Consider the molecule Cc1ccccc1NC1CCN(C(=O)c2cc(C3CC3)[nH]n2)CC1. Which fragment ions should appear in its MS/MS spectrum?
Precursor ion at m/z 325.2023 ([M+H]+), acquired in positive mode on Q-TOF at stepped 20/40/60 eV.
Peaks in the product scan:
135.056=100 C7H7N2O+
218.129=38 C12H16N3O+
242.129=15
325.203=14 C19H25N4O+
164.083=12 C8H10N3O+
77.039=11 C6H5+
84.081=7 C5H10N+
Ion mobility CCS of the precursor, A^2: 183.9
